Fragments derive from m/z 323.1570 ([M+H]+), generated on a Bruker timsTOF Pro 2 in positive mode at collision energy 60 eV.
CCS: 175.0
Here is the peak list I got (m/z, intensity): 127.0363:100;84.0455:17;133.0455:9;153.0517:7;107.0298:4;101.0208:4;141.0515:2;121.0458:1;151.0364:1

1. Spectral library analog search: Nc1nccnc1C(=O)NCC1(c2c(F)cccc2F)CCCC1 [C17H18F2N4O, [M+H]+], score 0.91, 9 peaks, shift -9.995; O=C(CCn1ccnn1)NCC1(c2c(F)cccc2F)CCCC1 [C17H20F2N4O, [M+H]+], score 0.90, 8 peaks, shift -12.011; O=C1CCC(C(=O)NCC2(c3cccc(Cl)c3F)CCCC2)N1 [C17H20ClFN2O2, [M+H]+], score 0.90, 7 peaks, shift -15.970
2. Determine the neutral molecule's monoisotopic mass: 322.1493
3. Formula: C17H20F2N2O2
4. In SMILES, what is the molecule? O=C1CCC(C(=O)NCC2(c3c(F)cccc3F)CCCC2)N1
